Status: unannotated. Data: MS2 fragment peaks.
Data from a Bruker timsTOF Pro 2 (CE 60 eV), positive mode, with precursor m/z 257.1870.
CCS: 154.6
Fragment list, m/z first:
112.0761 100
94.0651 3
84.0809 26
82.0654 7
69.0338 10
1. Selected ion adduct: [M+H]+
2. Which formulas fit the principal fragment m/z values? 112.0761 C6H10NO+; 84.0809 C5H10N+; 69.0338 C4H5O+
3. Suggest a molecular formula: C13H24N2O3
4. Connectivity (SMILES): COCC1CC(OC)CN1CCN1CCCC1=O
